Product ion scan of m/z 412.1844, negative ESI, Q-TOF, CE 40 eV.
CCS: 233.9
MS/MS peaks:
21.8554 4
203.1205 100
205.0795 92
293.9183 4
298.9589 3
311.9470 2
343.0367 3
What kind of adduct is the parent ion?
[M-H]-
Neutral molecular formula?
C23H25F2N3O2
Annotated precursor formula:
C23H24F2N3O2-
Identify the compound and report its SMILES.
O=C(Nc1ccccc1)C1CCN(C(=O)CN2CCCc3cc(F)cc(F)c32)CC1
